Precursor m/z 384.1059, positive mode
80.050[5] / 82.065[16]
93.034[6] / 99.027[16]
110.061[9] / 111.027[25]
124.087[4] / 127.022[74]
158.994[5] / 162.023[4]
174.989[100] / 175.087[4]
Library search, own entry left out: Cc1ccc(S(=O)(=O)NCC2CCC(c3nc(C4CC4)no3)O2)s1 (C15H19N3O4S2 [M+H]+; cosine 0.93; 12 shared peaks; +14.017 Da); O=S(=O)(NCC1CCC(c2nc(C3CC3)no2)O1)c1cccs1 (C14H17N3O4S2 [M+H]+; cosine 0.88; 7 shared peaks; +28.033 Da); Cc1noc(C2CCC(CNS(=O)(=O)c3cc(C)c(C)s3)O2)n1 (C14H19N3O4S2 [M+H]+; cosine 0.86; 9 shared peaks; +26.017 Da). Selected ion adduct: [M+H]+. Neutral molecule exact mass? 383.0973. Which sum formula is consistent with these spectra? C16H21N3O4S2. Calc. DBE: 8. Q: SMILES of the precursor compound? Cc1cc(S(=O)(=O)NCC2CCC(c3nc(C4CC4)no3)O2)sc1C. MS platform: Bruker timsTOF Pro 2. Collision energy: 40 eV. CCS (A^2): 186.5.
